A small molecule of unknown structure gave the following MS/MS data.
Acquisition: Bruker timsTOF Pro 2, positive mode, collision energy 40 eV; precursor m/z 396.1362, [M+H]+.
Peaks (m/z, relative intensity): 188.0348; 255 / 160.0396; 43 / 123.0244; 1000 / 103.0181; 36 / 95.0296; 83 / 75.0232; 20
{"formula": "C21H18FN3O4", "smiles": "CN1C(=O)c2ccc(C(=O)N3CCN(C(=O)c4ccccc4F)CC3)cc2C1=O"}
